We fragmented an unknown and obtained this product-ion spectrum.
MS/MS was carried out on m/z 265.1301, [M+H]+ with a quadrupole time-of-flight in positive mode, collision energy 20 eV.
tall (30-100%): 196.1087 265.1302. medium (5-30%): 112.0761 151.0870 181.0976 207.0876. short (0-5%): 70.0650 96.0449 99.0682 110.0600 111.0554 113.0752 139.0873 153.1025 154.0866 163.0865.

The [M+H]+ assignment implies a neutral mass of 265.1301 - 1.0073 = 264.1228 Da.
How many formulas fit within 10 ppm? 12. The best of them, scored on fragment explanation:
C9H17FN4O4 -2.1 ppm, 11%
C12H16N4O3 +2.2 ppm, 93%
C10H21N2O4P -4.1 ppm, 11%
C11H21ClN2O3 -4.7 ppm, 6%
C7H17ClN8O +5.4 ppm, 81%
Formula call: C12H16N4O3 | +2.2 ppm | RDBE 7
Working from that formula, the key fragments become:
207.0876 C9H11N4O2+, loss of C3H6O
196.1087 C9H14N3O2+, loss of C3H3NO
181.0976 C9H13N2O2+, loss of C3H4N2O
153.1025 C8H13N2O+, loss of C4H4N2O2
151.0870 C8H11N2O+, loss of C4H6N2O2
112.0761 C6H10NO+, loss of C6H7N3O2
Hence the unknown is Cc1noc(C2CN(Cc3ccon3)CC(C)O2)n1, corresponding to C12H16N4O3.
